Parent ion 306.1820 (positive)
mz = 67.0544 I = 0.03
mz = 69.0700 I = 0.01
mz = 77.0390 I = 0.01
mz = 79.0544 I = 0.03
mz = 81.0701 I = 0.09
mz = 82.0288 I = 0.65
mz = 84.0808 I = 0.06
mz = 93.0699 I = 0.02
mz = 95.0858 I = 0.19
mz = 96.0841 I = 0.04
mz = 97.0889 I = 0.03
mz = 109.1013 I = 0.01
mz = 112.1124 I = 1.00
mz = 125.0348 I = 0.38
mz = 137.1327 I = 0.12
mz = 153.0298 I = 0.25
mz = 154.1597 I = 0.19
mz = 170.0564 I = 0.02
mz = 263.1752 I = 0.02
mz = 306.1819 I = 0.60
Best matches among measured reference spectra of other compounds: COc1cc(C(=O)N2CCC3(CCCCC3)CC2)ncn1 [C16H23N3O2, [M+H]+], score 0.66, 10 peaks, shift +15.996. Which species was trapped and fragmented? [M+H]+. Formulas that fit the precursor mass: C16H23N3O3 (+2.6 ppm), C15H28ClNO3 (-3.4 ppm), C16H26ClF2N (+8.3 ppm); 15 CHNOPSFCl formulas within 10 ppm. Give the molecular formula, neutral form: C16H23N3O3. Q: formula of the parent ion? C16H24N3O3+. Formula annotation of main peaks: 154.1597 C10H20N+; 153.0298 C6H5N2O3+; 125.0348 C5H5N2O2+; 112.1124 C7H14N+; 82.0288 C4H4NO+. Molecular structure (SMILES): C=CCC1N(C(=O)Cn2ccc(=O)[nH]c2=O)CCCC1(C)C. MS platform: Bruker timsTOF Pro 2. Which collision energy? stepped 20/40/60 eV. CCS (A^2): 170.2.
